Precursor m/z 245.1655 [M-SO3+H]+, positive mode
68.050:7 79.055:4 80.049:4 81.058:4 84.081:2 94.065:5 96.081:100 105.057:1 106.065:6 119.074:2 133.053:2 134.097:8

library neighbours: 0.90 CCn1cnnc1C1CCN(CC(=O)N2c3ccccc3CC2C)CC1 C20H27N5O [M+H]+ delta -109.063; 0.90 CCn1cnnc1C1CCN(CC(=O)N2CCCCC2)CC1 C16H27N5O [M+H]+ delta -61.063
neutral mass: 324.1144
formula: C15H20N2O4S
fragments: 106.065 C7H8N+, 96.081 C6H10N+, 68.050 C4H6N+
smiles: NC(=O)c1cc(S(=O)(=O)N2CCOCC2C2CC2)ccc1C
instrument: Bruker timsTOF Pro 2
collision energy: 40 eV
ccs: 162.2
